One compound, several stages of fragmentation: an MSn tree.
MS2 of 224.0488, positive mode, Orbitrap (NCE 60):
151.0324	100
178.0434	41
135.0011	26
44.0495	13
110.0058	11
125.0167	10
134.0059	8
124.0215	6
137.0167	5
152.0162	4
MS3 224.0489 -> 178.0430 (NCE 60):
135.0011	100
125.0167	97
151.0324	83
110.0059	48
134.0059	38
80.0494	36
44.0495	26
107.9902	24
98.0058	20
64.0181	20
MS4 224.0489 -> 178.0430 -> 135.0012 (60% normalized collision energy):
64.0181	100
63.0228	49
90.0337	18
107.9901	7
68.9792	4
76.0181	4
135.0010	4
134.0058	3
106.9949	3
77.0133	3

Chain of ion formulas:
C9H10N3O2S+ -(CH2O2)-> C8H8N3S+ -(C2H5N)-> C6H3N2S+
- Which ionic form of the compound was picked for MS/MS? [M+H]+
- Which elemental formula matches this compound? C9H9N3O2S
- Suggested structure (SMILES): CC(Nc1ncnc2sccc12)C(=O)O
